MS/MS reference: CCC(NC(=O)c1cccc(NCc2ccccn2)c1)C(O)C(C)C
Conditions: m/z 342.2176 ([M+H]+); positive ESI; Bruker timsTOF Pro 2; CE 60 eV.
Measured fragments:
183.0926:100[C12H11N2+] 93.0581:98[C6H7N+] 129.0707:42 182.0850:35[C12H10N2+] 156.0812:31[C11H10N+] 168.0696:29 92.0503:28[C6H6N+] 154.0662:17 128.0624:12 167.0725:12[C12H9N+] 181.0767:11[C12H9N2+] 155.0715:9 80.0505:5[C5H6N+] 166.0667:5[C12H8N+] 127.0548:4 117.0580:4[C8H7N+]
